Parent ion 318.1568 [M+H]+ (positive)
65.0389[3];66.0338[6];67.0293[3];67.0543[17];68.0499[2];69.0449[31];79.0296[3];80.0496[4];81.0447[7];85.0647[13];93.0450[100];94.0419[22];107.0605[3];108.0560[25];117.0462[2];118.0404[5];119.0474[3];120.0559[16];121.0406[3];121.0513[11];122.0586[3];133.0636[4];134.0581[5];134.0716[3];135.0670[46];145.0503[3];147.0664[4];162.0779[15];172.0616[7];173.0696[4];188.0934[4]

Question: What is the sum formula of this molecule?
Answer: C15H19N5O3
Question: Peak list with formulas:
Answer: 162.0779 C7H8N5+, 120.0559 C6H6N3+, 94.0419 C4H4N3+, 69.0449 C3H5N2+, 67.0543 C5H7+
Question: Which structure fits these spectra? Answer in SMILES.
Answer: CC(OCC1CCCO1)C(=O)Nc1cncnc1-n1cccn1
Question: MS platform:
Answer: Bruker timsTOF Pro 2
Question: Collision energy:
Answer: 60 eV
Question: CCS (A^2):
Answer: 173.4
